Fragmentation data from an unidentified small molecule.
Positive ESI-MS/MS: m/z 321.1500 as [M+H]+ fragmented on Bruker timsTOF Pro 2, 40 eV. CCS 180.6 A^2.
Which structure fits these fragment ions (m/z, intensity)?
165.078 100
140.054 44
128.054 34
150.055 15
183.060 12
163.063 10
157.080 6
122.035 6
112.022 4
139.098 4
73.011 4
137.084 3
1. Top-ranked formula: C14H20N6OS
2. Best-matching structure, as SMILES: Cc1cnc(C(C)CNC(=O)Nc2cnc(N(C)C)nc2)s1
